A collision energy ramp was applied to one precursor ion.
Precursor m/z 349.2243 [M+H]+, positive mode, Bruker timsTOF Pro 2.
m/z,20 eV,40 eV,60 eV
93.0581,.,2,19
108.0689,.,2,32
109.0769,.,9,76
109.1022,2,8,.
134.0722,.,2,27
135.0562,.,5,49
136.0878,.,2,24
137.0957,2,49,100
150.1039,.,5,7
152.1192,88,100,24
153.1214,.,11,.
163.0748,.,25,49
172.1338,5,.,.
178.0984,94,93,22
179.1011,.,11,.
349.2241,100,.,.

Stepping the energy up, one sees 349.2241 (C18H29N4O3+) lose its lead to 137.0957 (C9H13O+).
MS2 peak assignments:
178.0984 C9H12N3O+; 163.0748 C10H11O2+; 152.1192 C8H14N3+; 137.0957 C9H13O+; 136.0878 C7H10N3+; 135.0562 C7H7N2O+; 134.0722 C7H8N3+; 109.0769 C6H9N2+
Which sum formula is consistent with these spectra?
C18H28N4O3
Putative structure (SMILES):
Cc1ccc(NC(=O)NC(C)C2CC(C(=O)O)C2(C)C)c(N(C)C)n1
